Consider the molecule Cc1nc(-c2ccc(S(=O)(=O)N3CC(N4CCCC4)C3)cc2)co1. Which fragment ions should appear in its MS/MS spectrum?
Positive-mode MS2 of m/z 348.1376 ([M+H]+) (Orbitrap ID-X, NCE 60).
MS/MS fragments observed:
158.060/100.0% 110.096/48.6% 84.080/33.5% 186.066/27.7% 98.096/25.4% 174.055/11.4% 97.088/7.3% 146.060/6.4% 56.049/5.3% 117.033/3.9% 89.038/3.9% 176.071/3.9%
